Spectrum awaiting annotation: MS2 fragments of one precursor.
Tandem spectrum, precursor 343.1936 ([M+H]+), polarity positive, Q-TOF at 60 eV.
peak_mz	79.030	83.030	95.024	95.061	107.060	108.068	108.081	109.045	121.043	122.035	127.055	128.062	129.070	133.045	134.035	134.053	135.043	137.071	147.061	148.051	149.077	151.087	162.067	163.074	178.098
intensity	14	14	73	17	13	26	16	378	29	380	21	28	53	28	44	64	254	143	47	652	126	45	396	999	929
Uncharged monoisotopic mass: 342.1856. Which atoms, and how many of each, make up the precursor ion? C19H24FN4O+. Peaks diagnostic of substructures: 109.045 = fluorobenzyl. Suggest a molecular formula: C19H23FN4O. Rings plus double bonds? 10. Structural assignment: CC(C)(C)c1ncc(NC(=O)N2CCCC2c2cccc(F)c2)cn1.
